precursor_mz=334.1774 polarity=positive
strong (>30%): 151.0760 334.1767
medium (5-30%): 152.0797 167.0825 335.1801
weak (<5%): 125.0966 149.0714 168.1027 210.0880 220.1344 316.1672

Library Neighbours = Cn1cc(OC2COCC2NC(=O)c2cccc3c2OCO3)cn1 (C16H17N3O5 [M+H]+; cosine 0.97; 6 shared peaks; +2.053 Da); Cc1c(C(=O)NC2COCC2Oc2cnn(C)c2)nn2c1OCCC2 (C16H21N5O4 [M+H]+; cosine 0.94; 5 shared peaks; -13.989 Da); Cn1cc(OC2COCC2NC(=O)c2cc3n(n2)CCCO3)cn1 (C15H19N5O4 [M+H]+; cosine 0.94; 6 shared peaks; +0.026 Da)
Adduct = [M+H]+
Formula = C17H23N3O4
Groups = amide, furan, pyrazole
Smiles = CCc1cc(C(=O)NC2COCC2Oc2cnn(C)c2)oc1CC
Instrument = Bruker timsTOF Pro 2
Collision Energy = 20 eV
